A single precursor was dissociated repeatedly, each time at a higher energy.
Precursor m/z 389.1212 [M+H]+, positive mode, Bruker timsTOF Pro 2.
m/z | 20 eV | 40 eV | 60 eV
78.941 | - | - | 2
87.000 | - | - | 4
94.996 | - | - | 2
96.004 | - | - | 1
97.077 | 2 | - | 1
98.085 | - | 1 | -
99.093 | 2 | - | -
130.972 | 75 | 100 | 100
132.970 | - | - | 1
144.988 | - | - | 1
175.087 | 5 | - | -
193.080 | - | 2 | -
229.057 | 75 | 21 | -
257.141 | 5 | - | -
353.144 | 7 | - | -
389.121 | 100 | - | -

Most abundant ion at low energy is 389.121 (C19H22ClN4OS+); at high energy it is 130.972 (C5H4ClS+).
What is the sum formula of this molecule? C19H21ClN4OS
Annotated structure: Cn1c(CN2CCN(Cc3ccc(Cl)s3)CC2)nc2ccccc2c1=O
Any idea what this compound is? 2-({4-[(5-chlorothiophen-2-yl)methyl]piperazin-1-yl}methyl)-3-methyl-3,4-dihydroquinazolin-4-one
